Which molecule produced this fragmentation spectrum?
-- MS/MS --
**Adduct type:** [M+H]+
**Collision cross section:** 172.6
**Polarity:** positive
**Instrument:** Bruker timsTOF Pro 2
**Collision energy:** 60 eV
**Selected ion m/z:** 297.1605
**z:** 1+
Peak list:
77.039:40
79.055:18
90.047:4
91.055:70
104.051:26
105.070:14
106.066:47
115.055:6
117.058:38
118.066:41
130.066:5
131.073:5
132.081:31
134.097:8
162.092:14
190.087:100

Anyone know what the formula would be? C18H20N2O2. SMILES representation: C1COCCN1c1ccc(C(=O)N(C)c2ccccc2)cc1.
